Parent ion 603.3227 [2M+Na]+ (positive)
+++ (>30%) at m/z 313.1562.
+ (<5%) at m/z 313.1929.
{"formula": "C13H26N2O3S", "precursor_ion": "C26H52N4NaO6S2+", "rdbe": "2", "instrument": "Bruker timsTOF Pro 2", "collision_energy": "60 eV", "ccs": "238.3"}
